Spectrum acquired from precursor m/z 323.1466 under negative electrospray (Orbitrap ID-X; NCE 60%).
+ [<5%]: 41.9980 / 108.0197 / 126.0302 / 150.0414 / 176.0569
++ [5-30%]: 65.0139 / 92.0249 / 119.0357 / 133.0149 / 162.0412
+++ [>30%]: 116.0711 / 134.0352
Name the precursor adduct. [M-H]-. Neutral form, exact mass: 324.1546. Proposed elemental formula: C13H20N6O4. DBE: 7. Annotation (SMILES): CC(C)C(N)C(=O)OCCOCn1cnc2c(=O)nc(N)[nH]c21. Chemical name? Valacyclovir.
